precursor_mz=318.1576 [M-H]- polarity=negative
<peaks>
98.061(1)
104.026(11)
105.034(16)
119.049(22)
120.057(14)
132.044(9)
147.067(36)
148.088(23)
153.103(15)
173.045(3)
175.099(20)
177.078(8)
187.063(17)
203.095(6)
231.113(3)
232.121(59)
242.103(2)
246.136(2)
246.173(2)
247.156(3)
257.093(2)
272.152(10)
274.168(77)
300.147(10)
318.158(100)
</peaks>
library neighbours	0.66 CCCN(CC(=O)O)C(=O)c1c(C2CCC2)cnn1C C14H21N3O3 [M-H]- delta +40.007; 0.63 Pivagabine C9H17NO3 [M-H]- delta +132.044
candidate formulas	C15H21N5O3 (+1.4 ppm), C12H25ClF3N3O (+3.3 ppm), C14H26ClN3O3 (-4.4 ppm), C13H20F3N5O (+9.0 ppm); 21 CHNOPSFCl formulas within 10 ppm
formula	C15H21N5O3
neutral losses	CO2 (carbon dioxide) to 274.168
name	2-(1-{1'-ethyl-1-methyl-1H,1'H-[3,4'-bipyrazol]-4-yl}-N-propylformamido)acetic acid
smiles	c1(-c2cnn(CC)c2)nn(C)cc1C(=O)N(CCC)CC(=O)O
instrument	Bruker timsTOF Pro 2
collision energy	20/40/60 eV combined
ccs	184.7
